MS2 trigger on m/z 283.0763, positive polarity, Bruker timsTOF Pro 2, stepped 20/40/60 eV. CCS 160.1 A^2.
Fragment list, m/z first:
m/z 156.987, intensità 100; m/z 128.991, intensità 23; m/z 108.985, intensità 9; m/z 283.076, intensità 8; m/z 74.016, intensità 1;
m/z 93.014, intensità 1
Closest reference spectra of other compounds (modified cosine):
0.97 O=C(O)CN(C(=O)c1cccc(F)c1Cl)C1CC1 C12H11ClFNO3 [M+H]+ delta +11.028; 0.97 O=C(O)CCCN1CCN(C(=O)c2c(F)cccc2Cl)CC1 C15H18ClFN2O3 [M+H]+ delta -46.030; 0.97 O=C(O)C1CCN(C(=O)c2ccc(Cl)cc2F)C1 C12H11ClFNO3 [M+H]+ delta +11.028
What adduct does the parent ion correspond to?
[M+H]+
Proposed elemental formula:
C12H12ClFN4O
Substructure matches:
amide; benzene ring; aryl fluoride; aryl chloride
Tentative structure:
CC(C)c1nnc(NC(=O)c2c(F)cccc2Cl)[nH]1
